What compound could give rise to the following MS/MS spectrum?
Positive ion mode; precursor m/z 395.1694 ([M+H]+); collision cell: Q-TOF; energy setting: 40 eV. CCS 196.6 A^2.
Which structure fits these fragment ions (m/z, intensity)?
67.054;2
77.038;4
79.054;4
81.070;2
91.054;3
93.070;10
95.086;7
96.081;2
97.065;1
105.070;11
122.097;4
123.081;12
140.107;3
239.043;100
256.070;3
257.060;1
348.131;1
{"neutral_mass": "394.1617", "precursor_ion": "C19H22F3N4O2+", "diagnostic_ions": "77.038 = phenyl", "formula": "C19H21F3N4O2", "rdbe": "10", "groups": "amide, primary amine, benzene ring, pyrazole, trifluoromethyl", "smiles": "NC1CC(NC(=O)c2cc(C(F)(F)F)n(-c3ccccc3)n2)C12CCOCC2", "name": "N-{3-amino-7-oxaspiro[3.5]nonan-1-yl}-1-phenyl-5-(trifluoromethyl)-1H-pyrazole-3-carboxamide"}
